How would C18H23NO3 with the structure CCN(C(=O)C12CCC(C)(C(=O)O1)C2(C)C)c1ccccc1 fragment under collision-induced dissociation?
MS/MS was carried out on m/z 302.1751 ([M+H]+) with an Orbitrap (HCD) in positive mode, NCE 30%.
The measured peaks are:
97.1007 4 [C7H13+];
107.0850 2 [C8H11+];
109.1007 6 [C8H13+];
120.0439 50 [C7H6NO+];
122.0959 5 [C8H12N+];
148.0752 100 [C9H10NO+];
153.0903 2 [C9H13O2+];
174.0910 3 [C11H12NO+];
256.1696 16 [C17H22NO+];
302.1753 3
